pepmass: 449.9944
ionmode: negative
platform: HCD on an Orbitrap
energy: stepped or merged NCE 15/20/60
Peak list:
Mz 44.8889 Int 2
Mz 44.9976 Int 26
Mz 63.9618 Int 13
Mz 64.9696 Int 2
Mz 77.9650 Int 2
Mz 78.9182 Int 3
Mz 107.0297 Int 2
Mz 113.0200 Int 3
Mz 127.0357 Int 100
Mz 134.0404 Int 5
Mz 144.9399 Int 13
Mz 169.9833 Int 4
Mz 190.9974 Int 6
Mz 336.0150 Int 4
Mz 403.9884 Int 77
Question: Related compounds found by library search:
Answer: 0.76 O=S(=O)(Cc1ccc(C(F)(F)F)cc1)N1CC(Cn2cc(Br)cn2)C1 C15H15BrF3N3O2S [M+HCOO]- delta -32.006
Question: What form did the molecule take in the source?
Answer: [M+HCOO]-
Question: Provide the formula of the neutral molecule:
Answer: C14H14BrF2N3O2S
Question: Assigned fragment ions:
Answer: 403.9884 C14H13BrF2N3O2S-, 63.9618 O2S-
Question: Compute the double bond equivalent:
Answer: 8
Question: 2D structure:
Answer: O=S(=O)(Cc1cc(F)ccc1F)N1CC(Cn2cc(Br)cn2)C1
